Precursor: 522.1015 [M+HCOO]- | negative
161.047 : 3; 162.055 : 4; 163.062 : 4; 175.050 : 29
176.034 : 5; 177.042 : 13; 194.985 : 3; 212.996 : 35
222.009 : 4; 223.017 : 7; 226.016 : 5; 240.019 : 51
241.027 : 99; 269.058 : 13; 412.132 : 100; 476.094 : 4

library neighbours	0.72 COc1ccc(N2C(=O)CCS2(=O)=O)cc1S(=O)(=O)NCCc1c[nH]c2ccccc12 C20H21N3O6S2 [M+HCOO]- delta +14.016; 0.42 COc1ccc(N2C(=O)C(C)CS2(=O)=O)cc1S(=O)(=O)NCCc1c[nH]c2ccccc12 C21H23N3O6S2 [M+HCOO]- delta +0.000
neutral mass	477.1028
candidate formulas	C21H23N3O6S2 (+1.0 ppm), C20H25ClFNO7S (+1.8 ppm), C30H20FNS2 (+2.5 ppm), C20H18F3N7S2 (+3.3 ppm); 188 CHNOPSFCl formulas within 5 ppm
formula	C21H23N3O6S2
fragments	476.094 C21H22N3O6S2-, 412.132 C21H22N3O4S-
rdbe	12
smiles	CCOc1ccc(N2C(=O)CCS2(=O)=O)cc1S(=O)(=O)NCCc1c[nH]c2ccccc12
instrument	Orbitrap ID-X
collision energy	NCE 15/20/60 merged
